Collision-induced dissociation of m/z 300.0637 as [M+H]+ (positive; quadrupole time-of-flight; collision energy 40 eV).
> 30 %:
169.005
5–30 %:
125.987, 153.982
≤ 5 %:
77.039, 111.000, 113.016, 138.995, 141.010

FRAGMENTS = 169.005 C8H6ClO2+; 153.982 C7H3ClO2+; 125.987 C6H3ClO+
FORMULA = C13H14ClNO5
SMILES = COc1cccc(Cl)c1C(=O)N1CCOC(C(=O)O)C1
